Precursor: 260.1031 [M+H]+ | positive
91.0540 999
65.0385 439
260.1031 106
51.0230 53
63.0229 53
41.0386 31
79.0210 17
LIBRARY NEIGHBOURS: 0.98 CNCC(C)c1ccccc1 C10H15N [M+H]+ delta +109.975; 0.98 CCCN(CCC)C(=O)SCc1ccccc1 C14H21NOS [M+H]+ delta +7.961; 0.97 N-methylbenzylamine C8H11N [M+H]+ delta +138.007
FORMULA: C13H13N3O3
FRAGMENTS: 91.0540 C7H7+
GROUPS: ketone, benzene ring, pyrimidine
SMILES: CC(=O)c1c(N)n(Cc2ccccc2)c(=O)[nH]c1=O
NAME: 5-acetyl-6-amino-1-benzylpyrimidine-2,4(1H,3H)-dione
INSTRUMENT: Orbitrap ID-X, MSn scans merged into one pseudo-MS2
COLLISION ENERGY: merged NCE 20/30/40/60
